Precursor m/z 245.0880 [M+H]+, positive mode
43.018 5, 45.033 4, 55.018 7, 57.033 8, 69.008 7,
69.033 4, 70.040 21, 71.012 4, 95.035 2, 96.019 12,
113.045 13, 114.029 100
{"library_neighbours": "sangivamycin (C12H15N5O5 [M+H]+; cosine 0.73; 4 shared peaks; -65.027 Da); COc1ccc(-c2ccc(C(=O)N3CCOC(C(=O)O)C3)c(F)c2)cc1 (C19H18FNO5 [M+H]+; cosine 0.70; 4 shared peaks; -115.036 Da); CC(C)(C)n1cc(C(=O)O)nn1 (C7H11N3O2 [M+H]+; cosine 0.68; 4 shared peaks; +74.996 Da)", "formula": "C8H12N4O5", "precursor_ion": "C8H13N4O5+", "fragments": "113.045 C3H5N4O+; 96.019 C3H2N3O+; 70.040 C2H4N3+", "class": "Triazole ribonucleosides and ribonucleotides", "smiles": "NC(=O)c1ncn(C2OC(CO)C(O)C2O)n1", "name": "ribavirin", "main_family": "Trichocomaceae", "instrument": "Orbitrap ID-X", "collision_energy": "NCE 60%"}
